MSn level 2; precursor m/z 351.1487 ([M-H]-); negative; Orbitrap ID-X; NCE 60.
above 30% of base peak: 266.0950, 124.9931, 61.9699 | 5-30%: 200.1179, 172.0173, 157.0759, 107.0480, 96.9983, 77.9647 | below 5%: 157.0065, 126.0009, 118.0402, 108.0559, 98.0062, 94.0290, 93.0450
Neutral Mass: 352.1569
Fragments: 172.0173 C5H6N3O2S-, 157.0065 C5H5N2O2S-, 126.0009 C5H4NOS-, 96.9983 C4H3NS-, 93.0450 C5H5N2-, 77.9647 NO2S-, 61.9699 NOS-
Formula: C16H24N4O3S
Rdbe: 7
Groups: sulfonamide, urea, pyridine
Smiles: CC(C)NC(=O)NS(=O)(=O)c1cnccc1NC1CC2CCC1C2
